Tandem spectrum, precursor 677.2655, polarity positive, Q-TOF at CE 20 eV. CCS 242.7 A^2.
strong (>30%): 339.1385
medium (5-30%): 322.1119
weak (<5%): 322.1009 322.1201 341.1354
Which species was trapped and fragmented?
[2M+H]+
MolecularFormula:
C16H22N2O4S
Q: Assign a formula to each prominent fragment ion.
322.1119 C16H20NO4S+
RDB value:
7
Structural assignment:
C1(S(=O)(=O)CC(=O)N(CCC(N)=O)c2ccccc2)CCCC1
Title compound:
3-[2-(cyclopentanesulfonyl)-N-phenylacetamido]propanamide
